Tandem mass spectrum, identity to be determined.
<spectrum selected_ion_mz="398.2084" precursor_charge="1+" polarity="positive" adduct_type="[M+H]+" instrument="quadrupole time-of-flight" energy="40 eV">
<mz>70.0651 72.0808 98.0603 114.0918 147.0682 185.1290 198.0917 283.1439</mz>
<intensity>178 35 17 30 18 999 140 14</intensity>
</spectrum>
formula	C22H27N3O4
smiles	CC(C(=O)Nc1ccc(Oc2ccccc2)cc1)N(C)CC(=O)N1CCOCC1
name	2-{methyl[2-(morpholin-4-yl)-2-oxoethyl]amino}-N-(4-phenoxyphenyl)propanamide
